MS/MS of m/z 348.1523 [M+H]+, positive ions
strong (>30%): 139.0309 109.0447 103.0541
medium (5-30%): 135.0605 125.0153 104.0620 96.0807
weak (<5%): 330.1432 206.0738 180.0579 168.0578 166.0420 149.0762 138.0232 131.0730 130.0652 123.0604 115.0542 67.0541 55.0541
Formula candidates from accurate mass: C13H25N5O2S2 (+0.2 ppm), C20H23ClFNO (-0.6 ppm), C11H26ClN3O7 (-2.6 ppm); 30 CHNOPSFCl formulas within 5 ppm
MolecularFormula: C20H23ClFNO
Key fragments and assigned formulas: 139.0309 C8H8Cl+; 109.0447 C7H6F+; 103.0541 C8H7+
Telltale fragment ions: 125.0153 = chlorobenzyl; 109.0447 = fluorobenzyl
Name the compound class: Piperidines / Benzylpiperidines
What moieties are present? alcohol; tertiary amine; benzene ring; piperidine; aryl fluoride; aryl chloride
Output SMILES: OC(CN1CCC(Cc2ccc(F)cc2)CC1)c1ccc(Cl)cc1
What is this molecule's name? Eliprodil
Instrument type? Orbitrap ID-X
CE: 60% (normalized)
